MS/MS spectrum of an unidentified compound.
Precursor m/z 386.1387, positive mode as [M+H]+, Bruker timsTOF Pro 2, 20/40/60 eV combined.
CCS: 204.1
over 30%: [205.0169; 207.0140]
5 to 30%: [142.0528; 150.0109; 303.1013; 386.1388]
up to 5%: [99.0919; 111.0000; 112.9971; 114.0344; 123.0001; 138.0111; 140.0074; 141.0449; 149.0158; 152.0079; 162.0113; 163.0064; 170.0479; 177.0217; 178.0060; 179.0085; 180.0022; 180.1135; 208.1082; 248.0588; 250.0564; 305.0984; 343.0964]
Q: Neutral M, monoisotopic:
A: 385.1306
Q: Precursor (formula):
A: C19H21ClN5O2+
Q: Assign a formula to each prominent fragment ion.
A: 303.1013 C15H16ClN4O+; 205.0169 C10H6ClN2O+; 142.0528 C9H6N2+
Q: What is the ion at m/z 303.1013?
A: C15H16ClN4O+
Q: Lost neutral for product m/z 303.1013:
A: C4H5NO
Q: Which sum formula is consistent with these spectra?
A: C19H20ClN5O2
Q: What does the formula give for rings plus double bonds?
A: 12
Q: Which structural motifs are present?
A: amide, tertiary amine, benzene ring, piperazine, pyrazole, aryl chloride
Q: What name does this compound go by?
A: 1-[1-(3-chlorophenyl)-1H-pyrazole-4-carbonyl]-4-[(5-methyl-1,2-oxazol-3-yl)methyl]piperazine
Q: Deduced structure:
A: Cc1cc(CN2CCN(C(=O)c3cnn(-c4cccc(Cl)c4)c3)CC2)no1
